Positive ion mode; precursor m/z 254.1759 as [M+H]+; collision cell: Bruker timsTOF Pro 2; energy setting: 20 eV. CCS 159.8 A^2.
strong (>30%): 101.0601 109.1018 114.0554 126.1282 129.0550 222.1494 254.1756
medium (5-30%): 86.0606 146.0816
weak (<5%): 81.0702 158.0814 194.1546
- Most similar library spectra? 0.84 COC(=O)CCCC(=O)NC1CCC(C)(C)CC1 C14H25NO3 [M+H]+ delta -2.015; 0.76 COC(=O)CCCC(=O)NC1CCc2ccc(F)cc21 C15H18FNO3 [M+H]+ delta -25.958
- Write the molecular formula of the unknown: C14H23NO3
- Determine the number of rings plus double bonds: 4
- Which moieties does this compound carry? ester; amide; methoxy
- Can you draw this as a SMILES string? COC(=O)CCCC(=O)NC1CC12CCCCC2
- Identity: methyl 4-({spiro[2.5]octan-1-yl}carbamoyl)butanoate
